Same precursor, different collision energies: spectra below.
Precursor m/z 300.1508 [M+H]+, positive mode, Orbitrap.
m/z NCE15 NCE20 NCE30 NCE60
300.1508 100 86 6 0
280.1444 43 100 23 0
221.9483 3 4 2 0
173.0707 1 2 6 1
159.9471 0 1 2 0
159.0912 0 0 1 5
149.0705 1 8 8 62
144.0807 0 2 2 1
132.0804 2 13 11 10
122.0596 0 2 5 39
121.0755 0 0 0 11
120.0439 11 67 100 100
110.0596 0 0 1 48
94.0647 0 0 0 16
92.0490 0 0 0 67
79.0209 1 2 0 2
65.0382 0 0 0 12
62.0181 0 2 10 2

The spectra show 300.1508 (C17H19FN3O+) as the strongest signal at low energy, with 120.0439 (C7H6NO+) taking its place at high energy.
Which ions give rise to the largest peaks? 280.1444 C17H18N3O+; 149.0705 C8H9N2O+; 132.0804 C9H10N+; 122.0596 C7H8NO+; 121.0755 C7H9N2+; 120.0439 C7H6NO+; 110.0596 C6H8NO+; 94.0647 C6H8N+. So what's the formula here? C17H18FN3O. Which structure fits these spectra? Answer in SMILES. O=C(c1ccc(C)nc1)N1CCC(F)(c2cccnc2)CC1.
